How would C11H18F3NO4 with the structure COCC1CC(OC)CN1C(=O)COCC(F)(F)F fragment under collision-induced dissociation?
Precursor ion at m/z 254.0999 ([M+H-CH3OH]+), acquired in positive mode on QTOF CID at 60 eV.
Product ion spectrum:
65.038|6 [C5H5+], 80.050|33 [C5H6N+], 81.031|6, 82.065|68 [C5H8N+], 83.011|100 [C2H2F3+], 93.056|10, 95.049|6 [C6H7O+], 113.021|54 [C3H4F3O+]
